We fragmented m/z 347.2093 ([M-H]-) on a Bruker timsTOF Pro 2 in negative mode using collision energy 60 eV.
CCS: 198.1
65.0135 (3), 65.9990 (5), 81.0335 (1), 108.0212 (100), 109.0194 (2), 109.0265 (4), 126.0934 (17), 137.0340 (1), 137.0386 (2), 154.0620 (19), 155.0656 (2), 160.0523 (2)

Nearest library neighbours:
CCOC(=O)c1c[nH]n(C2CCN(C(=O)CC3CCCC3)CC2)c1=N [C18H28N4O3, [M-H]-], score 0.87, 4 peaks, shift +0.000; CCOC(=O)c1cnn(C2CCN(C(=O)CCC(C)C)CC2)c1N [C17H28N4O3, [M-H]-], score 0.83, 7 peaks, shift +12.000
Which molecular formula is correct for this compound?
C18H28N4O3
Structural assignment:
CCOC(=O)c1c[nH]n(C2CCN(C(=O)C3CCCCC3)CC2)c1=N
